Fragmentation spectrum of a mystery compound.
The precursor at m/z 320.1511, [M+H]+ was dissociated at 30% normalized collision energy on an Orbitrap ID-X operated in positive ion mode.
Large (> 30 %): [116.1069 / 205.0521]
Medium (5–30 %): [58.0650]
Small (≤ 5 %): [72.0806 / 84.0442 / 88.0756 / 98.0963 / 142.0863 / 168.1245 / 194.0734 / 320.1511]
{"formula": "C15H18FN5O2", "smiles": "CC1COCCCN1C(=O)Nc1ccn(-c2ncccc2F)n1"}
